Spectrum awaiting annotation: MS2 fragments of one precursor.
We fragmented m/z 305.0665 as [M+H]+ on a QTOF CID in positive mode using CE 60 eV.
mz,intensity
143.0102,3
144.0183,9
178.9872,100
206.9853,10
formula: C13H12ClF3N2O
smiles: C(F)(F)(F)c1cc(Cl)cc(C(=O)N(C)C(C)CC#N)c1
